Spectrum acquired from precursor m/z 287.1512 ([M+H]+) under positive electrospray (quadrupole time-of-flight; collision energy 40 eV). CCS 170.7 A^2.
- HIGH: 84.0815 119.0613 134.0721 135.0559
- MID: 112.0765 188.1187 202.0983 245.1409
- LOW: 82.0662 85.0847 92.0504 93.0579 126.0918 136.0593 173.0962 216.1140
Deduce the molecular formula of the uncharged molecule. C15H18N4O2. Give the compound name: 1-{3-methyl-3-[3-(6-methylpyridin-3-yl)-1,2,4-oxadiazol-5-yl]pyrrolidin-1-yl}ethan-1-one. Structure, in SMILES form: CC(=O)N1CCC(C)(c2nc(-c3ccc(C)nc3)no2)C1.
